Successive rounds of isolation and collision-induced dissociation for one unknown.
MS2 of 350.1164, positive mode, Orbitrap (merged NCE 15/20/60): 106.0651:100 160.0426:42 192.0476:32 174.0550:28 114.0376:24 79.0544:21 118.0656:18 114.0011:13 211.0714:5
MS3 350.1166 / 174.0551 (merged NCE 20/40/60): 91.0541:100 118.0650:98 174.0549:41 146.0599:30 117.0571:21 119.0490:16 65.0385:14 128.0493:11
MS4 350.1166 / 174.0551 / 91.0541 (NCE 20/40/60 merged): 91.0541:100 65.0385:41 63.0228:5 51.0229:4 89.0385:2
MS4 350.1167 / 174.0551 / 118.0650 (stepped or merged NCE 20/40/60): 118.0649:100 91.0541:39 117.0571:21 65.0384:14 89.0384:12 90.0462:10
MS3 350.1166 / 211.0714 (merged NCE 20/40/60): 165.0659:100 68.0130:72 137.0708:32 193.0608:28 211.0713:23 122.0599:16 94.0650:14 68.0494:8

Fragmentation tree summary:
C16H20N3O4S+, minus C6H12N2O2S gives C10H8NO2+, minus C3HNO2 gives C7H7+
C16H20N3O4S+, minus C6H12N2O2S gives C10H8NO2+, minus C2O2 gives C8H8N+
C16H20N3O4S+, minus C7H9NS gives C9H11N2O4+
ADDUCT	[M+H]+
FORMULA	C16H19N3O4S
CLASS	Lactams / Beta lactams
NP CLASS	Amino acids and Peptides > β-lactams
SMILES	CC1(C)SC2C(NC(=O)C(N)c3ccccc3)C(=O)N2C1C(=O)O
NAME	Ampicillin
